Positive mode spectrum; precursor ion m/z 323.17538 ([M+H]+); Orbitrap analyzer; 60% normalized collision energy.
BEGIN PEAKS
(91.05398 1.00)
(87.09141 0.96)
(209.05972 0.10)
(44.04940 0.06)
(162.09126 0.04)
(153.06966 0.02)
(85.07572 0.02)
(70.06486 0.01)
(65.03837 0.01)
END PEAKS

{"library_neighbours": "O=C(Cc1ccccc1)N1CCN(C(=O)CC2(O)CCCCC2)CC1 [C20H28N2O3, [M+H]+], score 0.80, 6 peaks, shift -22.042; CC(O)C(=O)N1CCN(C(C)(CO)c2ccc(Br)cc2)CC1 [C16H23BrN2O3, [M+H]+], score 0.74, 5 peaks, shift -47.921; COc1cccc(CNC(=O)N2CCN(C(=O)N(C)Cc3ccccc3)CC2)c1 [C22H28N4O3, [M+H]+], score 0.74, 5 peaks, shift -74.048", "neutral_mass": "322.1681", "candidate_formulas": "C20H22N2O2 (-0.1 ppm), C10H20F2N8O2 (+1.2 ppm), C12H26N4O4S (+1.9 ppm), C14H28Cl2N4 (-3.1 ppm), C15H22F4N2O (+4.0 ppm); 14 CHNOPSFCl formulas within 5 ppm", "formula": "C20H22N2O2", "fragments": "162.09126 C10H12NO+, 91.05398 C7H7+, 87.09141 C4H11N2+, 44.04940 C2H6N+", "name": "1,4-bis(phenylacetyl)piperazine", "smiles": "O=C(Cc1ccccc1)N1CCN(C(=O)Cc2ccccc2)CC1"}
